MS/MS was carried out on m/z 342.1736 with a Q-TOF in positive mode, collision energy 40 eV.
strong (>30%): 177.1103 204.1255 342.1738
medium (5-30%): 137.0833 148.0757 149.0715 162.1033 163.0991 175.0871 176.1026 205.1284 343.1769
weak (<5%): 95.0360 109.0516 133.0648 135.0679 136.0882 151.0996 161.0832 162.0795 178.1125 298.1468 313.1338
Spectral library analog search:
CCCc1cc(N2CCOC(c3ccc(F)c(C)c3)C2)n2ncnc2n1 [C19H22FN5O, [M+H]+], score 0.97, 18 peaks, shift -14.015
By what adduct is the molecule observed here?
[M+H]+
Identify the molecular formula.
C18H20FN5O
Label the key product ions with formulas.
148.0757 C9H10NO+
Structure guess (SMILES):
CCCc1cc(N2CCOC(c3ccc(F)cc3)C2)n2ncnc2n1
